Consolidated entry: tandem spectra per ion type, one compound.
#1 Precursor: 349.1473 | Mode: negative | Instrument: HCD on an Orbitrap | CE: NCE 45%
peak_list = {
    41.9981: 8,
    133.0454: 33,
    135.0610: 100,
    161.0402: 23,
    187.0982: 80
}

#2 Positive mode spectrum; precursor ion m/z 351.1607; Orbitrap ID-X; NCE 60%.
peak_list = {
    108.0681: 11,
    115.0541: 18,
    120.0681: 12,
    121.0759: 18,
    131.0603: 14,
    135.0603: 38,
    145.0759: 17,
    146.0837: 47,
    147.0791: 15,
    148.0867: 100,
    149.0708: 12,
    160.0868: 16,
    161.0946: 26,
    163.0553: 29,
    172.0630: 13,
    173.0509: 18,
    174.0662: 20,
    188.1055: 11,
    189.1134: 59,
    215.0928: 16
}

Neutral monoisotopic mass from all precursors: 350.1546 from 349.1473 as [M-H]-; 350.1534 from 351.1607 as [M+H]+.
1. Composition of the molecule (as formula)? C20H19FN4O
2. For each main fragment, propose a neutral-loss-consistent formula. from the [M+H]+ precursor, 189.1134 C10H13N4+, 163.0553 C10H8FO+, 135.0603 C9H8F+, 121.0759 C7H9N2+, 115.0541 C9H7+
3. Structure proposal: Cc1cc(C)n(-c2ccc(NC(=O)C3CC3c3ccc(F)cc3)cn2)n1
